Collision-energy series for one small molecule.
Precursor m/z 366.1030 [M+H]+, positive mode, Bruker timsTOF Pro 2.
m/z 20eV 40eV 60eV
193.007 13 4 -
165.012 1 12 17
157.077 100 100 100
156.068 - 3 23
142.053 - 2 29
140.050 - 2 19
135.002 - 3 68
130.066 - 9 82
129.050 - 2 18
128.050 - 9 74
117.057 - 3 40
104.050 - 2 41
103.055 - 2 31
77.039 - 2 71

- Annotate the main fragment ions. 193.007 C8H5N2O2S+; 165.012 C7H5N2OS+; 157.077 C10H9N2+; 156.068 C10H8N2+; 142.053 C9H6N2+; 140.050 C10H6N+; 135.002 C6H3N2S+; 128.050 C9H6N+
- Elemental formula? C18H15N5O2S
- Connectivity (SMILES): O=C(Cn1cnc2sccc2c1=O)NCc1cnn(-c2ccccc2)c1
